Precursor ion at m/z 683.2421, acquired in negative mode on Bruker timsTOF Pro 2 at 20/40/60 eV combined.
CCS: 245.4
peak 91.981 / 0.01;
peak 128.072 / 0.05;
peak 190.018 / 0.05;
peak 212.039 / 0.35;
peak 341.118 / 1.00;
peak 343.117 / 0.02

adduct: [2M-H]-
formula: C15H22N2O5S
fragments: 212.039 C9H10NO3S-, 190.018 C6H8NO4S-, 128.072 C6H10NO2-
groups: carboxylic acid, alcohol, sulfonamide, benzene ring, piperidine
smiles: O=C(O)C1CCCN(S(=O)(=O)NCC(O)Cc2ccccc2)C1
name: 1-[(2-hydroxy-3-phenylpropyl)sulfamoyl]piperidine-3-carboxylic acid
